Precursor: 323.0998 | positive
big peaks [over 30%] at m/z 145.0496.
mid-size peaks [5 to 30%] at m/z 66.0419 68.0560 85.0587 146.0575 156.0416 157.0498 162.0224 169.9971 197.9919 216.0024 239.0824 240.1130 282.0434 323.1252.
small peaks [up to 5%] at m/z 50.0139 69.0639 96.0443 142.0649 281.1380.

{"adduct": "[M+Na]+", "candidate_formulas": "C16H16N2O4 (-1.4 ppm), C8H18ClFN6O3 (-2.4 ppm), C11H16F4N2O3 (+2.9 ppm), C16H22ClFS (-3.0 ppm), C16H19ClF2O (+4.4 ppm); 20 CHNOPSFCl formulas within 5 ppm", "formula": "C16H16N2O4", "fragments": "169.9971 C8H3NaO3+, 156.0416 C8H7NNaO+, 146.0575 C7H9NNaO+", "smiles": "c1(C=NOC(=O)Nc2ccccc2OC)ccc(OC)cc1", "instrument": "Orbitrap ID-X, MSn scans merged into one pseudo-MS2", "collision_energy": "stepped or merged NCE 15/20/40/60"}
